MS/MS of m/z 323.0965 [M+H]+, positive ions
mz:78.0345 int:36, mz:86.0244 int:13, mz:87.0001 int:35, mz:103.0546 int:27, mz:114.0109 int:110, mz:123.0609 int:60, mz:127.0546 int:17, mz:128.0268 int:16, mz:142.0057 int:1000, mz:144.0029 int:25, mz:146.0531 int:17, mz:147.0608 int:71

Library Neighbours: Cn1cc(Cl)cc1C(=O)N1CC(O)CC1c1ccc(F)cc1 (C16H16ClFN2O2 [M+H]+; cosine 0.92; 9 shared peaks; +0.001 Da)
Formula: C16H16ClFN2O2
Precursor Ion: C16H17ClFN2O2+
Fragments: 147.0608 C10H8F+; 142.0057 C6H5ClNO+; 123.0609 C8H8F+; 114.0109 C5H5ClN+
Smiles: Cn1cc(Cl)cc1C(=O)N1CC(O)CC1c1cccc(F)c1
Instrument: Bruker timsTOF Pro 2
Collision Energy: 40 eV
Ccs: 239.4
